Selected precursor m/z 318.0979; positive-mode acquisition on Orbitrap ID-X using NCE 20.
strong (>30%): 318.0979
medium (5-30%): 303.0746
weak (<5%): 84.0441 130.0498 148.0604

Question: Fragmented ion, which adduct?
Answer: [M+H]+
Question: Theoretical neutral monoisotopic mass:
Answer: 317.0899
Question: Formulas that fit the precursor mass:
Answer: C9H12F5N5O2 (-1.6 ppm), C16H15NO6 (+2.2 ppm), C12H14F3N5S (-5.0 ppm); 25 CHNOPSFCl formulas within 5 ppm
Question: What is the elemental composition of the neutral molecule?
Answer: C16H15NO6
Question: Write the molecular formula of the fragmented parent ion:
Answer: C16H16NO6+
Question: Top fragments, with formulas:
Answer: 303.0746 C15H13NO6+
Question: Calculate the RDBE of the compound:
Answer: 10
Question: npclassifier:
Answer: Alkaloids; Anthranilic acid alkaloids; Acridone alkaloids
Question: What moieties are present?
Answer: phenol, methoxy, benzene ring, pyridine
Question: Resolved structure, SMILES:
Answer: COc1c(O)ccc2c(=O)c3c(O)cc(O)c(OC)c3n(C)c12
Question: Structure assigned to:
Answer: buxifoliadine-H
Question: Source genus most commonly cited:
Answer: Atalantia
